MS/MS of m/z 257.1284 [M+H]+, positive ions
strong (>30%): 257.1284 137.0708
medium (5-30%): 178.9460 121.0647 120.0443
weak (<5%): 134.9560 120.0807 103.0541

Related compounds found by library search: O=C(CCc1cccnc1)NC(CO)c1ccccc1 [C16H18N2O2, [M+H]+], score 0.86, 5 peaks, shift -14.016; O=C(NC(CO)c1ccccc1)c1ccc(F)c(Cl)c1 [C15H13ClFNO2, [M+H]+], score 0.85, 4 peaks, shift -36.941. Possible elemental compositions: C15H16N2O2 (-0.2 ppm), C7H20N4O4S (+2.3 ppm), C9H22Cl2N4 (-4.0 ppm), C10H16F4N2O (+4.9 ppm); 11 CHNOPSFCl formulas within 5 ppm. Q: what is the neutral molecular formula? C15H16N2O2. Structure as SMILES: O=C(Cc1cccnc1)NC(CO)c1ccccc1. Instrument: Orbitrap ID-X. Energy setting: 20% (normalized).
